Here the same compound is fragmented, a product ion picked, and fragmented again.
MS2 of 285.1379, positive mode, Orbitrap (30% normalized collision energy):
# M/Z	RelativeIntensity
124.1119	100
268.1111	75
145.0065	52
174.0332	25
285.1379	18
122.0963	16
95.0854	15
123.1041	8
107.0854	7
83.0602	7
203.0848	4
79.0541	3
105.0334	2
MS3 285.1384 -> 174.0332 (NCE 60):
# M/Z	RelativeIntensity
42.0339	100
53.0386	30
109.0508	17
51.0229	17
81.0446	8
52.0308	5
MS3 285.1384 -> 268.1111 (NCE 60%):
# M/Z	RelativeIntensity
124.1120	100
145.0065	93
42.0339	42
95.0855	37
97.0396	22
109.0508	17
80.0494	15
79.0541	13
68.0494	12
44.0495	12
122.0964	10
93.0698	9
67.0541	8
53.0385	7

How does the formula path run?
C12H21N4O2S+ -(C7H13N)-> C5H8N3O2S+
C12H21N4O2S+ -(H3N)-> C12H18N3O2S+
Q: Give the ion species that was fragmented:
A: [M+H]+
Q: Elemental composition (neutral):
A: C12H20N4O2S
Q: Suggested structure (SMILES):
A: Cc1[nH]ncc1S(=O)(=O)N1CC2CCCC(N)C2C1
